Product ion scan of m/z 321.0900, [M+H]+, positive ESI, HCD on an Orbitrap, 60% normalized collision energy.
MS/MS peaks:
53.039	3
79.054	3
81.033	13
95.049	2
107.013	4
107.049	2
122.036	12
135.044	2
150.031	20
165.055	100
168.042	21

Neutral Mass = 320.0831
Precursor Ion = C15H17N2O4S+
Fragments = 165.055 C9H9O3+, 150.031 C8H6O3+, 122.036 C7H6O2+, 81.033 C5H5O+, 79.054 C6H7+
Diagnostic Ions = 135.044 = methylenedioxybenzyl or methoxybenzoyl
Formula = C15H16N2O4S
Rdbe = 9
Groups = amide, methoxy, benzene ring, furan
Smiles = O=C(NC(=S)NCc1ccco1)c1c(OC)cccc1OC
